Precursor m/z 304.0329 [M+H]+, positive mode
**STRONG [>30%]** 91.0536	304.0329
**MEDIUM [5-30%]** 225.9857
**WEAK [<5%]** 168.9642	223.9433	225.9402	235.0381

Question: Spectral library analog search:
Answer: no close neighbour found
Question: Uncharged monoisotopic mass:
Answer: 303.0259
Question: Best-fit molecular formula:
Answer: C15H14BrNO
Question: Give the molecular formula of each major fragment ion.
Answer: 225.9857 C9H9BrNO+; 168.9642 C7H6Br+; 91.0536 C7H7+
Question: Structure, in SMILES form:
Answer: O=C(Cc1ccccc1Br)NCc1ccccc1
Question: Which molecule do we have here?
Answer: N-benzyl-2-(2-bromophenyl)acetamide
Question: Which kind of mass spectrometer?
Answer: Orbitrap ID-X
Question: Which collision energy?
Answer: NCE 20
